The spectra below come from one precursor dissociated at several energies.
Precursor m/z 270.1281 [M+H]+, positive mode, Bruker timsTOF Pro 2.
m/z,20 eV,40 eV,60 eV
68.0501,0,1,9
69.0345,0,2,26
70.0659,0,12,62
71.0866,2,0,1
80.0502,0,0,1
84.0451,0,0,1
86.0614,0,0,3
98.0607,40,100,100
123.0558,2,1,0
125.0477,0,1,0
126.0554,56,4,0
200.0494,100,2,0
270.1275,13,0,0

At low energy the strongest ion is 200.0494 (C7H10N3O2S+), but at high energy 98.0607 (C5H8NO+) outgrows it.
1. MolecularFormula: C12H19N3O2S
2. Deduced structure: CC(C)C(C)Sc1nnc(CN2CCCC2=O)o1
